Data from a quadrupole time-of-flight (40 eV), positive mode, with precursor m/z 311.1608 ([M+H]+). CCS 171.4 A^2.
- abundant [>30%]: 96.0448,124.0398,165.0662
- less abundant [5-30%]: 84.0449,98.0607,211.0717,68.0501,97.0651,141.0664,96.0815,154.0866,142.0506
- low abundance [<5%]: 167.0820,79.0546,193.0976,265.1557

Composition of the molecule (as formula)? C15H22N2O5. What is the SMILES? CCOC1CC(NC(=O)c2oc(C)nc2C)(C(=O)O)C1(C)C. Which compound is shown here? 1-(2,4-dimethyl-1,3-oxazole-5-amido)-3-ethoxy-2,2-dimethylcyclobutane-1-carboxylic acid.
